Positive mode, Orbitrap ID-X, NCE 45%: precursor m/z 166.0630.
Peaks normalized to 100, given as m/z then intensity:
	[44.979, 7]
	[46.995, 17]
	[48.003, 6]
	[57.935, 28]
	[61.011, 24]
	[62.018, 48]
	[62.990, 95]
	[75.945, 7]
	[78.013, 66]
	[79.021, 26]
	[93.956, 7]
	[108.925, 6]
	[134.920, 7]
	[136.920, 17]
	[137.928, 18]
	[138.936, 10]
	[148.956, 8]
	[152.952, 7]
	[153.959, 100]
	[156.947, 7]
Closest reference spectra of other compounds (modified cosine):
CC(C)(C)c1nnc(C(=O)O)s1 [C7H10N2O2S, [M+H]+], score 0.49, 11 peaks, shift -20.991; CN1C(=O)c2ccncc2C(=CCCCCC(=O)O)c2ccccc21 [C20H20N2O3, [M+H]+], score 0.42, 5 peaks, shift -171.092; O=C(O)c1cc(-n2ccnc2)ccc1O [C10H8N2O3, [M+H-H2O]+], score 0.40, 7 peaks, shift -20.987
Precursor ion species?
[M]+
Uncharged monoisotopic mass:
166.0630
Formula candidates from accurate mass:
C9H10O3 (+3.3 ppm), C6H11FO4 (-3.5 ppm), C7H12F2S (+4.6 ppm)
Provide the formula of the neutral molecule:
C9H10O3
